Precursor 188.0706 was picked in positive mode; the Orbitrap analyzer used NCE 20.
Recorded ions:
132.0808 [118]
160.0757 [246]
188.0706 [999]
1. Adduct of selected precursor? [M+H-H2O]+
2. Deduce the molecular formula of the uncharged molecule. C11H11NO3
3. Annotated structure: OC(=O)Cn1cc(CO)c2ccccc21
